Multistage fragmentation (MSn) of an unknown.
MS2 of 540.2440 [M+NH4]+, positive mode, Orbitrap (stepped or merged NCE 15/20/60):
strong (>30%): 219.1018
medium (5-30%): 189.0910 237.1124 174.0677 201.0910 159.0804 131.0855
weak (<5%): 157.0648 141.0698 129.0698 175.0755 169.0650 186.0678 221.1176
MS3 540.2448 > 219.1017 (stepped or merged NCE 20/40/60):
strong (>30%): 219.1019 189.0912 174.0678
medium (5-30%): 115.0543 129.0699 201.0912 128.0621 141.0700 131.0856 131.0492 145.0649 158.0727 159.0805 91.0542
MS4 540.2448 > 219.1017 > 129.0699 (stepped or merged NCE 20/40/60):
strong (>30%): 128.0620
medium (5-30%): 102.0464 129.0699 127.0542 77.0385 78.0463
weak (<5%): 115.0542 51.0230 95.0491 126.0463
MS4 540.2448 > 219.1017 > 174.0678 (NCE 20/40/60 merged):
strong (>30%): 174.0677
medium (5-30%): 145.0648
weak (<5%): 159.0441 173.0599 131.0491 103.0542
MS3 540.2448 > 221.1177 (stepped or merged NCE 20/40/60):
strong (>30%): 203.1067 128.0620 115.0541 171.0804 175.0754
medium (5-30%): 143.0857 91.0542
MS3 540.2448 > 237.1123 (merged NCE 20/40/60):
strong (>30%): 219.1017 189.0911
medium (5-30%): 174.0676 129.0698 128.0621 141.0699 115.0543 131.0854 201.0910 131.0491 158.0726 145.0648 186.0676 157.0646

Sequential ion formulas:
C26H38NO11+ -(C13H23NO8)-> C13H15O3+ -(C3H6O3)-> C10H9+
C26H38NO11+ -(C13H23NO8)-> C13H15O3+ -(C2H5O)-> C11H10O2+
C26H38NO11+ -(C13H21NO8)-> C13H17O3+
C26H38NO11+ -(C13H21NO7)-> C13H17O4+
Formula: C26H34O11
Class: Lignan glycosides
Smiles: COc1cc(C2c3cc(O)c(OC)cc3CC(COC3OC(CO)C(O)C(O)C3O)C2CO)ccc1O
